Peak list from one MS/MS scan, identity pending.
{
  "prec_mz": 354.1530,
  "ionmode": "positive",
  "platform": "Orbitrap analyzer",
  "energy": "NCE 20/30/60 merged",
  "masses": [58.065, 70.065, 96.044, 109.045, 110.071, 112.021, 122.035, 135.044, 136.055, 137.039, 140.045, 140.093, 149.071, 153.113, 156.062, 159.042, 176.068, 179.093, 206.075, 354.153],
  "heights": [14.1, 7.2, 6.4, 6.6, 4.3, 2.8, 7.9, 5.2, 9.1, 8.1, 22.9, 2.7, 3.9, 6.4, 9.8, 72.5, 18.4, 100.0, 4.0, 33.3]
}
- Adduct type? [M+H]+
- What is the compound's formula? C16H18F3N5O
- SMILES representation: n12nc(NC(=O)NCc3ccccc3C(F)(F)F)cc1CN(C)CC2
